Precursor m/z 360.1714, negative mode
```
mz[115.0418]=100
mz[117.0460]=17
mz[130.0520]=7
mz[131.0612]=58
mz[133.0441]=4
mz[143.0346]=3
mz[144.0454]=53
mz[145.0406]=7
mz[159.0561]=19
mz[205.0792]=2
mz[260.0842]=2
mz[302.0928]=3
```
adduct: [M-H]-
candidate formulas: C22H23N3O2 (-1.0 ppm), C15H28F4NO2P (-1.9 ppm), C15H28FN5S2 (+4.6 ppm); 54 CHNOPSFCl formulas within 10 ppm
formula: C22H23N3O2
rdbe: 13
groups: amide; aniline nitrogen; benzene ring; pyridine
smiles: CC(C)(C)N1CCN(C(=O)c2cc3ccccc3c(=O)[nH]2)c2ccccc21
instrument: Bruker timsTOF Pro 2
collision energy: 60 eV
ccs: 189.1
